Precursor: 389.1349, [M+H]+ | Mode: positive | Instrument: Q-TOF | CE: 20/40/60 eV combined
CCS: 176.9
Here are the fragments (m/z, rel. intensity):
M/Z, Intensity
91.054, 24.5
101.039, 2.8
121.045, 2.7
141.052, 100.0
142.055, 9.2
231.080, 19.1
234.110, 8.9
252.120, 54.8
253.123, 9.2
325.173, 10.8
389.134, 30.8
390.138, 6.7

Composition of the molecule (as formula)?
C17H22F2N2O4S
Give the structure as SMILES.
CN(C)C(=O)C1CC2OCCC2N1S(=O)(=O)Cc1ccc(C(F)F)cc1
